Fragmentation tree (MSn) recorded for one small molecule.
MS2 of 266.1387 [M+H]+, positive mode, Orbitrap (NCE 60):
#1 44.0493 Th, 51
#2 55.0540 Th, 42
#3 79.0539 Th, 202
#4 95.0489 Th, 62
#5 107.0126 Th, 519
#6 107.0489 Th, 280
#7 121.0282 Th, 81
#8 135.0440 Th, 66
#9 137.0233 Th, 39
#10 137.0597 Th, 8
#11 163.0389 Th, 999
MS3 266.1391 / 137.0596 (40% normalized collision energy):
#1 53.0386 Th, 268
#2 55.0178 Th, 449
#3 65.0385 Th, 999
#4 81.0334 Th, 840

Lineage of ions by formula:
C14H20NO4+, minus C6H11NO2 gives C8H9O2+
formula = C14H19NO4
smiles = CC(O)CCN(C)C(=O)c1cccc2c1OCCO2
